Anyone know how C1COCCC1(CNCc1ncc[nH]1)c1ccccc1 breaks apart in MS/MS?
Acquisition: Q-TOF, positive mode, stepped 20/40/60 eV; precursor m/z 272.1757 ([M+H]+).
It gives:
**Major, 30-100%** 69.046 [C3H5N2+] 81.046 [C4H5N2+] 91.055 [C7H7+] 129.070 [C10H9+] 192.139 [C12H18NO+] 204.139 [C13H18NO+] 272.176 [C16H22N3O+]
**Moderate, 5-30%** 98.072 [C4H8N3+] 115.055 [C9H7+] 117.070 [C9H9+] 128.063 [C10H8+] 131.086 [C10H11+] 142.078 [C11H10+] 157.102 [C12H13+] 173.097 [C12H13O+] 175.112 [C12H15O+]
CCS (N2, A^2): 163.8
